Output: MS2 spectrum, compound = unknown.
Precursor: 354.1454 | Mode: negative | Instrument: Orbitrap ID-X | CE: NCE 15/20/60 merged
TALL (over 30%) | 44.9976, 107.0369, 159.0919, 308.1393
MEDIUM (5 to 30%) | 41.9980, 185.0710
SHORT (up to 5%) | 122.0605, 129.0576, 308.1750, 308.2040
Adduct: [M+HCOO]-
Formula: C18H19N3O2
Name: 1-[2-(1H-indol-3-yl)ethyl]-3-(2-methoxyphenyl)urea
Smiles: COc1ccccc1NC(=O)NCCc1c[nH]c2ccccc12
